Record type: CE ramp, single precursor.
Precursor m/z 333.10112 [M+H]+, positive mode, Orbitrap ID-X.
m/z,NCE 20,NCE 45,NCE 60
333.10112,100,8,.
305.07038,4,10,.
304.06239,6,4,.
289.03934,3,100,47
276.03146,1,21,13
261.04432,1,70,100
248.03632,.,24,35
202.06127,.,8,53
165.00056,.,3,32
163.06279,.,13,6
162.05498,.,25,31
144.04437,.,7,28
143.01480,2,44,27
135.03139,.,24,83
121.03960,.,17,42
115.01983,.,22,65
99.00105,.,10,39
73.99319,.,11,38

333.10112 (C15H17N4O3S+) rules the low-energy spectrum, and 261.04432 (C11H9N4O2S+) rules the high-energy one.
fragments	305.07038 C13H13N4O3S+, 289.03934 C12H9N4O3S+, 276.03146 C11H8N4O3S+, 261.04432 C11H9N4O2S+
formula	C15H16N4O3S
smiles	CCOc1cccc(-c2nn3c(=O)c(C)nnc3s2)c1OCC
name	7-(2,3-diethoxyphenyl)-3-methyl-4H-[1,3,4]thiadiazolo[2,3-c][1,2,4]triazin-4-one
